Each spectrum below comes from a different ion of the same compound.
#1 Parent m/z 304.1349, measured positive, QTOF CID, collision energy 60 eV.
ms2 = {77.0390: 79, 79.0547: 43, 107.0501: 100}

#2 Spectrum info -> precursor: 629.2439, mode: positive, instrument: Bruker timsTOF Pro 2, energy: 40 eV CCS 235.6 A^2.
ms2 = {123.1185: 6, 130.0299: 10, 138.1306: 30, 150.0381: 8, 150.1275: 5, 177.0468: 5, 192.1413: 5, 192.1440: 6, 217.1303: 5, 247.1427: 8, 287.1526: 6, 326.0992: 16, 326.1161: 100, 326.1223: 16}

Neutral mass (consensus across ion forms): 303.1276 from 304.1349 as [M+H]+; 303.1273 from 629.2439 as [2M+Na]+
1. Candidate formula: C17H18FNO3
2. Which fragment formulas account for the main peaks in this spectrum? from the [M+H]+ precursor, 79.0547 C6H7+; 77.0390 C6H5+
3. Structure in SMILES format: CC(CNC(=O)Cc1ccccc1O)Oc1ccccc1F
